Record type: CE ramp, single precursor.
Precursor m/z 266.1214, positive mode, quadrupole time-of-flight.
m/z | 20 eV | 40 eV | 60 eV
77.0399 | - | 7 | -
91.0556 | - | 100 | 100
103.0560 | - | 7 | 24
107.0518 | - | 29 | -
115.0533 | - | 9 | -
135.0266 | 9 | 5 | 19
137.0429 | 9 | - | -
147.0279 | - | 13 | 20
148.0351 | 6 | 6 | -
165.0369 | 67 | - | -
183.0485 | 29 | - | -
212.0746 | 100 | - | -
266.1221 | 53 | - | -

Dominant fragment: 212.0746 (C10H14NO2S+) at low energy, 91.0556 (C7H7+) at high energy.
Question: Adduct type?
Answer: [M+H-NH3]+
Question: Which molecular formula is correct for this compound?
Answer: C14H22N2O2S
Question: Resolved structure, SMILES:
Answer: CC(C)c1ccccc1S(=O)(=O)N1CCCC1CN
